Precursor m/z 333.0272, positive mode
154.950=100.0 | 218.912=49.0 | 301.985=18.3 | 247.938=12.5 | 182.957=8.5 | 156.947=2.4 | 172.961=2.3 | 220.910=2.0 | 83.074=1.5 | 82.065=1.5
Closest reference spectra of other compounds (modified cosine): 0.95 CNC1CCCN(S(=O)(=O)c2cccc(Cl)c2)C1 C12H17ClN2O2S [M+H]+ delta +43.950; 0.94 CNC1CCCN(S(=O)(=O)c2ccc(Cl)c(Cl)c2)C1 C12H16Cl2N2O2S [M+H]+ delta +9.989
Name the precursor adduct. [M+H]+
Identify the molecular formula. C12H17BrN2O2S
Determine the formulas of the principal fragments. 301.985 C11H13BrNO2S+; 218.912 C6H4BrO2S+; 154.950 C6H4Br+
Characteristic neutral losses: CH5N (methylamine) to 301.985
Degree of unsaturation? 5
Write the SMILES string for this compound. CNC1CCCN(S(=O)(=O)c2cccc(Br)c2)C1
Which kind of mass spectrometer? Bruker timsTOF Pro 2
Collision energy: 40 eV
Collision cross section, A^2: 167.1
